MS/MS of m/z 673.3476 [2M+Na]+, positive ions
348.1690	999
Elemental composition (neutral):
C19H23N3O2
Assign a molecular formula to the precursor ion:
C38H46N6NaO4+
MS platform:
Bruker timsTOF Pro 2
Which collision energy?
40 eV
Collision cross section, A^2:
271.7
